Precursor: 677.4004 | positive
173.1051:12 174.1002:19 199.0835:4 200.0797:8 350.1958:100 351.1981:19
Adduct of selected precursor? [2M+Na]+. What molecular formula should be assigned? C18H25N5O. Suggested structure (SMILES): CCCC(NC(=O)NCc1cccc(N(C)C)n1)c1ccccn1. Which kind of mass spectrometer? Bruker timsTOF Pro 2. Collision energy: 20/40/60 eV combined. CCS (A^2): 266.2.
